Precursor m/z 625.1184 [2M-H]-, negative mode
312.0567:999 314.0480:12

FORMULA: C14H11N5O2S
INSTRUMENT: Bruker timsTOF Pro 2
COLLISION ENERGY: 20 eV
CCS: 229.7
